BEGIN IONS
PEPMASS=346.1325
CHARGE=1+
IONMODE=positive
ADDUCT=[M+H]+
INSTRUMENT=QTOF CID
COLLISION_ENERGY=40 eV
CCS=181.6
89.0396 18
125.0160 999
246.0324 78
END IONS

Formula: C18H20ClN3O2
Fragments: 246.0324 C13H9ClNO2+, 125.0160 C7H6Cl+
Groups: amide; secondary amine; benzene ring; pyridine; piperazine; aryl chloride
Smiles: CC1CNCCN1C(=O)c1ccc(=O)n(Cc2ccccc2Cl)c1
Name: 1-[(2-chlorophenyl)methyl]-5-(2-methylpiperazine-1-carbonyl)-1,2-dihydropyridin-2-one
